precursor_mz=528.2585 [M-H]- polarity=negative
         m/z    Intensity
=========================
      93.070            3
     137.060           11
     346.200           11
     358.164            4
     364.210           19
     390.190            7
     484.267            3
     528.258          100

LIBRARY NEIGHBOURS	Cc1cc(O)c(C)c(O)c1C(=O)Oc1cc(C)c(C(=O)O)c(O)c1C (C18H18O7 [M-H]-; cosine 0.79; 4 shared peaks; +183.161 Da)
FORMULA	C29H39NO8
GROUPS	carboxylic acid, ester, lactam, methoxy
SMILES	CC=CC=CC=CC(=O)OC1C(OC)C2=C(C(=O)N(C(CCC(=O)O)C(=O)O)C2)C2(C)CCCC(C)(C)C12
INSTRUMENT	Orbitrap ID-X
COLLISION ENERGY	20% (normalized)
